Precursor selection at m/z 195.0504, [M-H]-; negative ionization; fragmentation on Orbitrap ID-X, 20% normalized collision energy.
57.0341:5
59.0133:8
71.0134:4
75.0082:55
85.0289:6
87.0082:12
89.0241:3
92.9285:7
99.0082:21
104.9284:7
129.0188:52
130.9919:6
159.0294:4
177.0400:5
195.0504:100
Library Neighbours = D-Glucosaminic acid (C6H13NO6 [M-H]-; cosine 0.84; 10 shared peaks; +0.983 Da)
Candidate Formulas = C7H11ClF2N2 (-1.1 ppm), C5H7F3N4O (+2.5 ppm), C6H12O7 (-3.2 ppm), C7H13FO3S (+3.7 ppm)
Formula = C6H12O7
Precursor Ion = C6H11O7-
Fragments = 129.0188 C5H5O4-, 99.0082 C4H3O3-, 75.0082 C2H3O3-
Class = Carbohydrates and carbohydrate conjugates
Name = gluconic acid
Smiles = OCC(O)C(O)C(O)C(O)C(=O)O
Reported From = Escherichia coli, Arabidopsis thaliana, Vicia faba and 5 more
